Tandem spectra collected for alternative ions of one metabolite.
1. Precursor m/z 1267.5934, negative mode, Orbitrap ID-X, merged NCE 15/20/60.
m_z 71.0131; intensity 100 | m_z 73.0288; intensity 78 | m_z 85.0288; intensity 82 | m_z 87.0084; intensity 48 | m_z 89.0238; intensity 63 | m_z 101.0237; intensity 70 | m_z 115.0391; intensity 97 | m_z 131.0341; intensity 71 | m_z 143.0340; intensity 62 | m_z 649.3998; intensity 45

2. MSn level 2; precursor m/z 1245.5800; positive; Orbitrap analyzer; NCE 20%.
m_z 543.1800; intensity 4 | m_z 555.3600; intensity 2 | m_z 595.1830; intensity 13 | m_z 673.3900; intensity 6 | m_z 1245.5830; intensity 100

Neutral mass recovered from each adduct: 1222.5952 from 1267.5934 as [M+HCOO]-; 1222.5908 from 1245.5800 as [M+Na]+.
formula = C58H94O27
fragments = from the [M+Na]+ precursor, 595.1830 C22H36NaO17+
class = Prenol lipids
np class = Terpenoids / Triterpenoids / Oleanane triterpenoids
name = Polygalasaponin V
smiles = CC1OC(OC2C(OC(=O)C34CCC(C)(C)CC3C3=CCC5C6(C)CC(O)C(OC7OC(CO)C(O)C(O)C7O)C(C)(CO)C6CCC5(C)C3(C)CC4)OC(CO)C(O)C2O)C(O)C(OC2OCC(O)(CO)C2O)C1OC1OCC(O)C(O)C1O
